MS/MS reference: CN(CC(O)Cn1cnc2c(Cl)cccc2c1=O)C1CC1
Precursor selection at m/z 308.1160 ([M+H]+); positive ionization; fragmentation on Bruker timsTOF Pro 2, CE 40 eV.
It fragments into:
193.017:100[C9H6ClN2O+] 163.006:90[C8H4ClN2+] 237.043:77[C11H10ClN2O2+] 181.017:77[C8H6ClN2O+] 138.011:30 110.097:21[C7H12N+] 70.065:13[C4H8N+] 219.033:10[C11H8ClN2O+] 84.081:7[C5H10N+]
CCS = 168.7
